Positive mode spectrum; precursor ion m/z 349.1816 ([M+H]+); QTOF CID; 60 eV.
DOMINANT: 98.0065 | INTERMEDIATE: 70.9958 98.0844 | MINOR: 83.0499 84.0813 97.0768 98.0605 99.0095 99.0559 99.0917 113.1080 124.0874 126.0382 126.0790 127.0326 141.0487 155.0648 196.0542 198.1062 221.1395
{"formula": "C16H24N6OS", "smiles": "CC(C)C(C(=O)N1CCCN(Cc2cscn2)CC1)n1cncn1"}
